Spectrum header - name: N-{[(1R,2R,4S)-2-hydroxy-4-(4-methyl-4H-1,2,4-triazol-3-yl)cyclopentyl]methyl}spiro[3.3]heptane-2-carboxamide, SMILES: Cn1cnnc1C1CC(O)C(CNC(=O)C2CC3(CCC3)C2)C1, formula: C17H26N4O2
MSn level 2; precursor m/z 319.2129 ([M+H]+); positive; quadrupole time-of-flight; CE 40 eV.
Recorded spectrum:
ProductMz | rel. int. | label
84.0560 | 7 | C3H6N3+
93.0701 | 3 | C7H9+
95.0860 | 18 | C7H11+
97.0650 | 2 | C6H9O+
134.0719 | 2 | C7H8N3+
147.0797 | 5 | C10H11O+
150.1031 | 6 | C8H12N3+
162.1031 | 100 | C9H12N3+
179.1299 | 62 | C9H15N4+
197.1404 | 56 | C9H17N4O+
